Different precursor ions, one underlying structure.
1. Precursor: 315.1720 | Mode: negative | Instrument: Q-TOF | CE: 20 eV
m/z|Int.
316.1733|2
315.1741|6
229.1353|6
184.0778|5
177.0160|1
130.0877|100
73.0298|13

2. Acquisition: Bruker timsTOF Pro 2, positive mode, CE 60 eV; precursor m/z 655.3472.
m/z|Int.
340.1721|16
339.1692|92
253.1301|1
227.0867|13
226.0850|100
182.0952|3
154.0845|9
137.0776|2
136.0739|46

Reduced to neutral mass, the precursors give 316.1793 from 315.1720 as [M-H]-; 316.1790 from 655.3472 as [2M+Na]+.
formula: C18H24N2O3
fragments: from the [M-H]- precursor, 229.1353 C14H17N2O-; 184.0778 C12H10NO-; 130.0877 C6H12NO2-; 73.0298 C3H5O2-
smiles: CCc1cccc2c(CC(=O)N(CC)CC(C)C(=O)O)c[nH]c12
